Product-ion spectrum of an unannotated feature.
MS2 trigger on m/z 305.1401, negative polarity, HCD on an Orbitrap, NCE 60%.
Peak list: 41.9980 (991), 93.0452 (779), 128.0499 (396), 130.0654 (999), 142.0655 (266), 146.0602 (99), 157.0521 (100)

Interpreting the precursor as [M-H]- gives M = 305.1401 + 1.0073, i.e. 306.1474 Da.
Exam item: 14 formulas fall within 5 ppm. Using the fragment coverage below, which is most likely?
C10H22N6O3S -0.1 ppm, 52%
C8H16F2N10O -0.9 ppm, 100%
C18H18N4O -2.2 ppm, 100%
C11H15FN10 +2.8 ppm, 67%
Tied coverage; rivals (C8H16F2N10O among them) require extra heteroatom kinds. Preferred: C18H18N4O, -2.2 ppm, RDBE 12.
Here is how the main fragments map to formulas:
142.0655 C10H8N-, loss of C8H9N3O
130.0654 C9H8N-, loss of C9H9N3O
128.0499 C9H6N-, loss of C9H11N3O
93.0452 C5H5N2-, loss of C13H12N2O
41.9980 CNO-, loss of C17H17N3; cyanate
Cleavage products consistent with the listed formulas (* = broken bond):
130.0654 *Cc1c[nH]c2ccccc12
128.0499 *Cc1c[nH]c2ccccc12
93.0452 *N(*)c1ccccn1
The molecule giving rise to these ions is O=C(Cc1c[nH]c2ccccc12)NC1CN(c2ccccn2)C1 (C18H18N4O).
